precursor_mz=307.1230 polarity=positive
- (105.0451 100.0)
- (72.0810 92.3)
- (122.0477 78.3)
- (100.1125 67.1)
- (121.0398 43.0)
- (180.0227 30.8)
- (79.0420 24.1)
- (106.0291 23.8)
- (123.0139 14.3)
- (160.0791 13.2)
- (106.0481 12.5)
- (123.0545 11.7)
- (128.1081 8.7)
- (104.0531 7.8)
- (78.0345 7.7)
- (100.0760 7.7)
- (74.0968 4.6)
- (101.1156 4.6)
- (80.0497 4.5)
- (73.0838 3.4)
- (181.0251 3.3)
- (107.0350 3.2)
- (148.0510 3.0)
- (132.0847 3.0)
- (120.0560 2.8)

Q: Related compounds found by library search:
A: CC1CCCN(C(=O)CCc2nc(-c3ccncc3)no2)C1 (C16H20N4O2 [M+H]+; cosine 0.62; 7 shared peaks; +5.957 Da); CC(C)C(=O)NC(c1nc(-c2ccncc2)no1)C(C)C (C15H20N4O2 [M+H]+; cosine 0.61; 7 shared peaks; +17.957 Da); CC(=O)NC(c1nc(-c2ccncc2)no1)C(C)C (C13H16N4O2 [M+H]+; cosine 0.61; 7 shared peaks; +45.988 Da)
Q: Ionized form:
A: [M+H]+
Q: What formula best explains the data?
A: C14H18N4O2S
Q: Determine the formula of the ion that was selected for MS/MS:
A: C14H19N4O2S+
Q: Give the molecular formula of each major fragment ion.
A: 180.0227 C7H6N3OS+; 160.0791 C7H14NOS+; 100.1125 C6H14N+; 79.0420 C5H5N+; 72.0810 C4H10N+
Q: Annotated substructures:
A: amide, thioether, pyridine
Q: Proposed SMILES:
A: CCN(CC)C(=O)C(C)Sc1nnc(-c2ccncc2)o1
Q: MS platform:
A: Bruker timsTOF Pro 2
Q: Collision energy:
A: 40 eV
Q: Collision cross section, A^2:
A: 179.9
